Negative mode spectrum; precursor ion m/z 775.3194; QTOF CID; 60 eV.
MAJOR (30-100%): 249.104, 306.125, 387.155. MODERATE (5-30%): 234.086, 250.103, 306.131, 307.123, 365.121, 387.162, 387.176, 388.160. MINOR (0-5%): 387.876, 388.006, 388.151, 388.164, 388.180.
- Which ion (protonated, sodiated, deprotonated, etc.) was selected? [2M-H]-
- Proposed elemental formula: C21H20N6O2
- Parent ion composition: C42H39N12O4-
- Fragment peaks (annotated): 306.125 C18H16N3O2-; 249.104 C16H13N2O-
- Tentative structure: COc1ccc(-c2nn(-c3ccccc3)cc2C(=O)N(C)Cc2nnc[nH]2)cc1
